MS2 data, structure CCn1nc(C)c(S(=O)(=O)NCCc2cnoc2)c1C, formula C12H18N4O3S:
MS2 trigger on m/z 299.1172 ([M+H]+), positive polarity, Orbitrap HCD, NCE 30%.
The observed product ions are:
tall (>30%) | 187.054 [C7H11N2O2S+]
medium (5-30%) | 70.065 [C4H8N+] 95.060 [C5H7N2+] 112.063 [C5H8N2O+] 125.107 [C7H13N2+] 139.087 299.118 [C12H19N4O3S+]
short (<5%) | 42.034 [C2H4N+] 83.060 [C4H7N2+] 111.055 [C5H7N2O+]
